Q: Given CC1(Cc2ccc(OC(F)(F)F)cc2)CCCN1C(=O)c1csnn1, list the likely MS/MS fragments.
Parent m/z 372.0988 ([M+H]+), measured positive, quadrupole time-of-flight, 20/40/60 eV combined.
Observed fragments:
mass: 68.9952 | intensity: 3 | ion: CF3+;
mass: 84.9747 | intensity: 4;
mass: 103.0547 | intensity: 4 | ion: C8H7+;
mass: 109.0452 | intensity: 13;
mass: 112.9808 | intensity: 5 | ion: C3HN2OS+;
mass: 115.0546 | intensity: 5 | ion: C9H7+;
mass: 130.0074 | intensity: 7 | ion: C3H4N3OS+;
mass: 142.0074 | intensity: 20 | ion: C4H4N3OS+;
mass: 175.0370 | intensity: 100 | ion: C8H6F3O+;
mass: 189.0527 | intensity: 8 | ion: C9H8F3O+;
mass: 201.0525 | intensity: 11 | ion: C10H8F3O+;
mass: 215.0679 | intensity: 4 | ion: C11H10F3O+;
mass: 243.0992 | intensity: 13 | ion: C13H14F3O+;
mass: 258.1089 | intensity: 5;
mass: 286.1038 | intensity: 4 | ion: C14H15F3NO2+;
mass: 344.0930 | intensity: 4;
mass: 372.0993 | intensity: 29 | ion: C16H17F3N3O2S+
